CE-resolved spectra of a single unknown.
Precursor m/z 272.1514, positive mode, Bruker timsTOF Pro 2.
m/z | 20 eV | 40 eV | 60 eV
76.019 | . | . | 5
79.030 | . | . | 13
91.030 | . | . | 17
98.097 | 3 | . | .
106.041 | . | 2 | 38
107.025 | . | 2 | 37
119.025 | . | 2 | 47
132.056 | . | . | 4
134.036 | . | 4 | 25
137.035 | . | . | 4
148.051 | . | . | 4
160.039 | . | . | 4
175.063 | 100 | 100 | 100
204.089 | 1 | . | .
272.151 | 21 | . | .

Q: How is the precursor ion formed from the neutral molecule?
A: [M+H]+
Q: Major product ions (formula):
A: 175.063 C8H7N4O+, 91.030 C5H3N2+, 79.030 C4H3N2+
Q: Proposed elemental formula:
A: C14H17N5O
Q: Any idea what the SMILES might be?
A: Cc1nc2ccc(NC(=O)N3CCC34CCC4)cn2n1
